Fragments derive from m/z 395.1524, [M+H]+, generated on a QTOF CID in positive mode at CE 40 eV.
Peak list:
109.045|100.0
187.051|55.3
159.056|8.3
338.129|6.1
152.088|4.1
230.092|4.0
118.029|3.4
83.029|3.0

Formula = C21H19FN4O3
Smiles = Cc1nnc(-c2cccc(C(=O)N3CCN(Cc4cccc(F)c4)C(=O)C3)c2)o1
